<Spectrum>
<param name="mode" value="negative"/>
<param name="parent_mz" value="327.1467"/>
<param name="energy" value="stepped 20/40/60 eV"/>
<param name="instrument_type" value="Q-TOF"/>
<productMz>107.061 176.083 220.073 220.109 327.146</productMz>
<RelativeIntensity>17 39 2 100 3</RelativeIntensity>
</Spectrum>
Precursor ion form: [M-H]-. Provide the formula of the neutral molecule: C17H20N4O3. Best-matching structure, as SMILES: CC1Cc2c(C(=O)N3CCOc4cccnc4C3)n[nH]c2C(C)O1.
